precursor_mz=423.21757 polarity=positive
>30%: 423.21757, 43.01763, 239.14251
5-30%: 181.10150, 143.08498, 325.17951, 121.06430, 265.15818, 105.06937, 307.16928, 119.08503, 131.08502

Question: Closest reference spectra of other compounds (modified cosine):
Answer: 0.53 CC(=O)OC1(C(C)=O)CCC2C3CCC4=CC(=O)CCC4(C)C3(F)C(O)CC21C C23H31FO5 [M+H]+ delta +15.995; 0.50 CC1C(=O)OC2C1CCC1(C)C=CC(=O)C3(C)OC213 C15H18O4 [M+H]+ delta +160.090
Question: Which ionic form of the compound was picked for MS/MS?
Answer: [M+H]+
Question: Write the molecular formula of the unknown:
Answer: C23H31FO6
Question: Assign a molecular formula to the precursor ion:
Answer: C23H32FO6+
Question: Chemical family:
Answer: Lipids and lipid-like molecules > Steroids and steroid derivatives > Pregnane steroids
Question: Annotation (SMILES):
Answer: CC(=O)OCC(=O)C1(O)CCC2C3CCC4=CC(=O)CCC4(C)C3(F)C(O)CC21C
Question: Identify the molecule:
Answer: Fludrocortisone acetate
Question: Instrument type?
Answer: Orbitrap ID-X
Question: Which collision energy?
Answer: merged NCE 20/30/60
